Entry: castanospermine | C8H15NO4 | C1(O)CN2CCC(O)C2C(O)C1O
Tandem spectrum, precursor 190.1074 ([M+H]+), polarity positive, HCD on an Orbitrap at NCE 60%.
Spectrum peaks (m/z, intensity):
44.0494 (100), 68.0493 (43), 69.0333 (86), 70.0649 (45), 80.0493 (40), 84.0806 (57), 86.0599 (69), 112.0756 (99)
